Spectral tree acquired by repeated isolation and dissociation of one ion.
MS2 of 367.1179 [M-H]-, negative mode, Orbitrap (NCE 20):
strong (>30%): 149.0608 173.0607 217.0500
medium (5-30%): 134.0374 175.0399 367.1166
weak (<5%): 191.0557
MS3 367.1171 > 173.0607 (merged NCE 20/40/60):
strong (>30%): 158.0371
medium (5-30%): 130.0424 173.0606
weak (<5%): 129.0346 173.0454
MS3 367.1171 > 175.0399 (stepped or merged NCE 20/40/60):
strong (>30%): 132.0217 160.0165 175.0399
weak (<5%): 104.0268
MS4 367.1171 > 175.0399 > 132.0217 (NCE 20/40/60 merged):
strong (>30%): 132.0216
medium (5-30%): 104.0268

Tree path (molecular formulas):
C21H19O6- -(C10H10O4)-> C11H9O2-
C21H19O6- -(C11H12O3)-> C10H7O3- -(C2H3O)-> C8H4O2-
What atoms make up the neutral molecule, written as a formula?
C21H20O6
Likely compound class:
Phenylpropanoids and polyketides > Diarylheptanoids > Linear diarylheptanoids
Which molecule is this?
(1E,4Z,6E)-5-hydroxy-1,7-bis(4-hydroxy-3-methoxyphenyl)hepta-1,4,6-trien-3-one
Suggested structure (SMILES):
COc1cc(C=CC(=O)C=C(O)C=Cc2ccc(O)c(OC)c2)ccc1O
